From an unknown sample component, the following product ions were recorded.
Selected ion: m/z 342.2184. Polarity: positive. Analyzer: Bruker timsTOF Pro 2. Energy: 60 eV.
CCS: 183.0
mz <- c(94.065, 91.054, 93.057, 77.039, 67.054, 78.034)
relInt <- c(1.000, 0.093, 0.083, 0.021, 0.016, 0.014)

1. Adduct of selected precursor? [M+H]+
2. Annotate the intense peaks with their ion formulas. 94.065 C6H8N+, 93.057 C6H7N+, 91.054 C7H7+
3. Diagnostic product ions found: 91.054 = benzyl/tropylium; 77.039 = phenyl
4. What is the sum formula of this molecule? C20H27N3O2
5. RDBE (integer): 9
6. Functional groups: amide, alcohol, tertiary amine, benzene ring, piperidine
7. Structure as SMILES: c1ccn(C)c1CNC(=O)CC1(O)CCCN(Cc2ccccc2)C1
